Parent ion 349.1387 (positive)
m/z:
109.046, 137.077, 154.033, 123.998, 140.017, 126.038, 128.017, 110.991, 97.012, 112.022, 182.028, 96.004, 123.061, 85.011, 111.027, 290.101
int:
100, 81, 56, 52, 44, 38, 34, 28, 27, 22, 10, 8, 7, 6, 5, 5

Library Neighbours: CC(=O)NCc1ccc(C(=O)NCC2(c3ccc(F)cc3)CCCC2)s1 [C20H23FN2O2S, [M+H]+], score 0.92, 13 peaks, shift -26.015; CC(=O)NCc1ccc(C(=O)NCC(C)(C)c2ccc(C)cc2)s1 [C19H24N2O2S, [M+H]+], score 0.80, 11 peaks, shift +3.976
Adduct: [M+H]+
Neutral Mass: 348.1308
Formula: C18H21FN2O2S
Smiles: c1cc(C(C)(C)CNC(=O)c2ccc(CNC(C)=O)s2)ccc1F
Instrument: Bruker timsTOF Pro 2
Collision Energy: 40 eV
Ccs: 182.2
